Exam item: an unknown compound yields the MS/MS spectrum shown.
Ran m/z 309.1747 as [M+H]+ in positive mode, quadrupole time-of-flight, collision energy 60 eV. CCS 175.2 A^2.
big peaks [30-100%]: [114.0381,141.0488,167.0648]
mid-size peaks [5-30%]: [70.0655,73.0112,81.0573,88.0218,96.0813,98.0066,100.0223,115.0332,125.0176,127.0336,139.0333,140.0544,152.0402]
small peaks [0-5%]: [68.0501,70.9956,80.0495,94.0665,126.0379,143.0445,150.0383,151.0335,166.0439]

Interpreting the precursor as [M+H]+ gives M = 309.1747 - 1.0073, i.e. 308.1674 Da.
22 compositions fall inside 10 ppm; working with C15H24N4OS (+1.1 ppm; RDBE 6).
Can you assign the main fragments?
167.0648 C8H11N2S+, loss of C7H14N2O
141.0488 C6H9N2S+, loss of C9H16N2O
139.0333 C6H7N2S+, loss of C9H18N2O
125.0176 C5H5N2S+, loss of C10H20N2O
100.0223 C4H6NS+, loss of C11H19N3O
96.0813 C6H10N+, loss of C9H15N3OS
70.0655 C4H8N+, loss of C11H17N3OS; pyrrolinium (proline/pyrrolidine immonium)
Here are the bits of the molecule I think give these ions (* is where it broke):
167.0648 *CCN(CC*)c1nc(C)cs1
100.0223 *c1nc(C)cs1
70.0655 *N1CCCC1
The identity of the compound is Cc1csc(N2CCN(C(C)C(=O)N3CCCC3)CC2)n1, formula C15H24N4OS.
